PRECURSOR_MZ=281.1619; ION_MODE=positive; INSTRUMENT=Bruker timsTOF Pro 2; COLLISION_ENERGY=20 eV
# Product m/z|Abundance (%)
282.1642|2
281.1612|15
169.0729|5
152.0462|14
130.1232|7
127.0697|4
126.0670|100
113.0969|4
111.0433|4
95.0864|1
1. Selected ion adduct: [M+H]+
2. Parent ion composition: C13H21N4O3+
3. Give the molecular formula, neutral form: C13H20N4O3
4. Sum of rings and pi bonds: 6
5. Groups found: methoxy, urea, pyrimidine
6. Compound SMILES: COc1cncnc1NC(=O)NC(C)C1CCOCC1
